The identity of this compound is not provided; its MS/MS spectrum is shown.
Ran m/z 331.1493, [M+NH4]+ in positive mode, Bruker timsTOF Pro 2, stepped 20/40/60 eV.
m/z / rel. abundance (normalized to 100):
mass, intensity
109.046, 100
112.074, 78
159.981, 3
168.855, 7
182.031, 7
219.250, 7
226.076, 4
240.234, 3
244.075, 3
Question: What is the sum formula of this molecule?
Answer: C15H20FNO3S
Question: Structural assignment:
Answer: c1cc(F)c(C)cc1S(=O)(=O)N(CC1CCOC1)C1CC1
Question: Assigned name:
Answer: N-cyclopropyl-4-fluoro-3-methyl-N-[(oxolan-3-yl)methyl]benzene-1-sulfonamide
